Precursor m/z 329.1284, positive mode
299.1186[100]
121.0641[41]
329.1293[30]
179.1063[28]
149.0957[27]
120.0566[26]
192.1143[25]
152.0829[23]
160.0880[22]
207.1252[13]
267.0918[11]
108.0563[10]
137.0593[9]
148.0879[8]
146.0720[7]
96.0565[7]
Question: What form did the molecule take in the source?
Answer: [M+H]+
Question: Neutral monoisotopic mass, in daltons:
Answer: 328.1205
Question: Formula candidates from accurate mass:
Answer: C13H26ClFN2S2 (+0.4 ppm), C13H20N4O4S (+1.8 ppm), C11H17FN8OS (-5.7 ppm), C13H17FN4O5 (+8.6 ppm); 59 CHNOPSFCl formulas within 10 ppm
Question: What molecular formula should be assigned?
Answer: C13H20N4O4S
Question: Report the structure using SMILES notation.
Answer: COC1CC(CNS(=O)(=O)C2COC2)N(c2ccncn2)C1
Question: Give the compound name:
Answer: N-{[(2R,4R)-4-methoxy-1-(pyrimidin-4-yl)pyrrolidin-2-yl]methyl}oxetane-3-sulfonamide
Question: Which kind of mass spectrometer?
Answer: Bruker timsTOF Pro 2
Question: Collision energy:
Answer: 40 eV
Question: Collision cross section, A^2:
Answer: 168.8
